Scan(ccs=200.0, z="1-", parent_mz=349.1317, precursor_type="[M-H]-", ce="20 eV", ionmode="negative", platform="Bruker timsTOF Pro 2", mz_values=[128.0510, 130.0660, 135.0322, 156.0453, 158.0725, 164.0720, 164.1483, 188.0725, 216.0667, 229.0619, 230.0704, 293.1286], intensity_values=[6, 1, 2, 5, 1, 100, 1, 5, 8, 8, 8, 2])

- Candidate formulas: C12H24F2O9 (+0.4 ppm), C16H25ClF2N2S (-1.5 ppm), C11H20ClFN8O2 (+2.3 ppm), C19H18N4O3 (+3.1 ppm), C15H24ClFN2O4 (-5.4 ppm); 73 CHNOPSFCl formulas within 10 ppm
- Formula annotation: C19H18N4O3
- formula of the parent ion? C19H17N4O3-
- Tentative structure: CCOC(=O)c1ccc(NC(=O)c2cn(Cc3ccccc3)nn2)cc1
